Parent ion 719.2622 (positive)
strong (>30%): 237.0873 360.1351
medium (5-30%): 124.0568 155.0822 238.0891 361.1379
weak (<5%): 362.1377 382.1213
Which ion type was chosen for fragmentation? [2M+H]+
Theoretical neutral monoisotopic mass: 359.1281
Formula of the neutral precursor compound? C18H18FN3O4
Key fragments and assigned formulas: 360.1351 C18H19FN3O4+; 237.0873 C11H13N2O4+
Output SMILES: O=C(C1CC(=O)N(c2ccccc2F)C1)N1CC(c2cc(CO)on2)C1
Which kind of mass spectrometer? Bruker timsTOF Pro 2
CE: 40 eV
CCS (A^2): 258.1
